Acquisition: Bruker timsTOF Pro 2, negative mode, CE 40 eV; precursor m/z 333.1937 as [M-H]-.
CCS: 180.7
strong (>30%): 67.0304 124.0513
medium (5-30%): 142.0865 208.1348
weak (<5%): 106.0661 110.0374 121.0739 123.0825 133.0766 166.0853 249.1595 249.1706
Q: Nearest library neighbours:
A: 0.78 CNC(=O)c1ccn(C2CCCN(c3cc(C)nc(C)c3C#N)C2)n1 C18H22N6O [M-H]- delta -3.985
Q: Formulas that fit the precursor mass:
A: C17H26N4O3 (+1.5 ppm), C15H31N2O4P (-3.5 ppm), C12H26F4N4O2 (+5.3 ppm), C15H25F3N4O (+8.8 ppm); 20 CHNOPSFCl formulas within 10 ppm
Q: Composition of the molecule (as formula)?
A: C17H26N4O3
Q: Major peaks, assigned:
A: 249.1706 C13H21N4O-, 208.1348 C12H18NO2-, 142.0865 C7H12NO2-, 124.0513 C5H6N3O-, 106.0661 C7H8N-, 67.0304 C3H3N2-
Q: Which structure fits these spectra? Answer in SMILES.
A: CNC(=O)c1ccn(C2CCCN(C(=O)C3(COC)CCC3)C2)n1
